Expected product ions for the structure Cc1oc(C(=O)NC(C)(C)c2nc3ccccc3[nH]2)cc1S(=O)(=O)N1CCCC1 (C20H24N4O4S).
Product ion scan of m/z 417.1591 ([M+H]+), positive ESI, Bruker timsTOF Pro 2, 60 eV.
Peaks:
> 30 %: 159.092 [C10H11N2+]
5–30 %: 119.061 [C7H7N2+] 92.050
≤ 5 %: 131.061
